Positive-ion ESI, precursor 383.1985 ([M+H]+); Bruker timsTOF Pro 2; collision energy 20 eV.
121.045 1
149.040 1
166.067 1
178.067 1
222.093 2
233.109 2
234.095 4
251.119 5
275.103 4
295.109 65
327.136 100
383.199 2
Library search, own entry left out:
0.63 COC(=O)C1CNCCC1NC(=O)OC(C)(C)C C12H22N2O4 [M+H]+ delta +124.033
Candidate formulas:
C13H31N6O3PS (-1.0 ppm), C19H27FN2O5 (+2.2 ppm), C19H30N2O4S (-3.7 ppm), C20H26N6S (-7.2 ppm), C18H30F3O3P (+7.2 ppm); 70 CHNOPSFCl formulas within 10 ppm
Q: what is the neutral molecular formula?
C19H27FN2O5
Annotated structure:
COC(C)(C(=O)NCC1(O)CN(C(=O)OC(C)(C)C)C1)c1ccccc1F
